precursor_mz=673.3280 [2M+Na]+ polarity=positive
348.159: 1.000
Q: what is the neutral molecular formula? C17H24FNO4. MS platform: Bruker timsTOF Pro 2. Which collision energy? 20 eV. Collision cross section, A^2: 248.8.
